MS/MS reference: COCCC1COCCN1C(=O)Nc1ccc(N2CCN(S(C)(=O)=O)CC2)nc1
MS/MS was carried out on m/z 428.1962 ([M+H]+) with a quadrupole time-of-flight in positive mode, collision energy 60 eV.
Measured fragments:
{"mz": [121.040, 135.043, 136.051, 148.051, 160.051, 162.067, 174.067, 189.078],
 "intensity": [0.057, 0.210, 1.000, 0.176, 0.084, 0.251, 0.053, 0.069],
 "ann": ["C6H5N2O+", "", "C6H6N3O+", "C7H6N3O+", "C8H6N3O+", "C8H8N3O+", "C9H8N3O+", "C9H9N4O+"]}
Collision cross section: 204.2
